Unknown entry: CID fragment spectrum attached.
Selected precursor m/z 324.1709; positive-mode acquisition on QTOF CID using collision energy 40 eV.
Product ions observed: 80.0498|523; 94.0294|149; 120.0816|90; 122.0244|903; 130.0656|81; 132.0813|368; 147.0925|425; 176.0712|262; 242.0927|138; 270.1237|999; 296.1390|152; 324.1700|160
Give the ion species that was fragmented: [M+H]+
Composition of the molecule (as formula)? C19H21N3O2
Proposed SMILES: O=C(c1ccnc(OC2CCC2)c1)N1CCCC1c1ccncc1
